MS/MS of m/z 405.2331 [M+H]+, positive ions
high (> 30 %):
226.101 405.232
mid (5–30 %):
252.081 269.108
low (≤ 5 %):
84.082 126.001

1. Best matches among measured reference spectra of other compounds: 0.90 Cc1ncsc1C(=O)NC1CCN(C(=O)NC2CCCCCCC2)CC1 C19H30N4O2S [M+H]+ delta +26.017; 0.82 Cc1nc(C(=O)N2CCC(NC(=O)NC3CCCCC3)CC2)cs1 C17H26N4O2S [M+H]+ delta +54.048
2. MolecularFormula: C21H32N4O2S
3. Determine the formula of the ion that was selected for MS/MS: C21H33N4O2S+
4. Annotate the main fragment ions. 226.101 C10H16N3OS+
5. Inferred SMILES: Cc1ncsc1C(=O)NC1CCN(C(=O)NC2CCC3CCCCC3C2)CC1
6. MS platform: Bruker timsTOF Pro 2
7. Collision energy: 20 eV
8. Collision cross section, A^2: 203.0
